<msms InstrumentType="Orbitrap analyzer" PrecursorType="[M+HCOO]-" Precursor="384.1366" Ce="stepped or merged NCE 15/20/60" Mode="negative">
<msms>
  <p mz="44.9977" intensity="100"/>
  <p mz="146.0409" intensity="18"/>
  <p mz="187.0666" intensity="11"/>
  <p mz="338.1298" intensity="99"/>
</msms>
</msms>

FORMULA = C19H18FN3O2
FRAGMENTS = 338.1298 C19H17FN3O2-, 146.0409 C9H5FN-
NEUTRAL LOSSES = CH2O2 (formic acid from the adduct) to 338.1298
RDBE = 12
GROUPS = amide; benzene ring; pyridine; pyrrolidine; furan; aryl fluoride
SMILES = O=C(NCc1ccco1)C1CCCN1c1ccnc2c(F)cccc12
NAME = 1-(8-fluoroquinolin-4-yl)-N-[(furan-2-yl)methyl]pyrrolidine-2-carboxamide
